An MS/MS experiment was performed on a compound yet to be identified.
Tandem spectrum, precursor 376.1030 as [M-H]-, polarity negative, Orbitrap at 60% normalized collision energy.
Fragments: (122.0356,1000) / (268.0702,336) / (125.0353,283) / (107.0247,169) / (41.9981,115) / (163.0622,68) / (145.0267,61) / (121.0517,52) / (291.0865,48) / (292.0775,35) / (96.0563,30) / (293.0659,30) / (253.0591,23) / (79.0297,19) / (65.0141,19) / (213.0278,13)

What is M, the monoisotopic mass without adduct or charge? 377.1100. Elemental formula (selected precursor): C17H13F3N5O2-. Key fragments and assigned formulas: 268.0702 C12H9F3N3O-; 145.0267 C7H4F3-; 122.0356 C5H4N3O-; 107.0247 C5H3N2O-; 41.9981 CNO-. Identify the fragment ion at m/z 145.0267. C7H4F3-. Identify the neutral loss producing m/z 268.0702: C5H4N2O. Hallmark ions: 41.9981 = cyanate. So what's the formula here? C17H14F3N5O2. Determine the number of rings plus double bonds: 12. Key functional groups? amide, benzene ring, pyrazole, pyrimidine, trifluoromethyl. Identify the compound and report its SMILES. Cc1cc(NC(=O)c2cccc(C(F)(F)F)c2)n(-c2nc(=O)cc(C)[nH]2)n1.
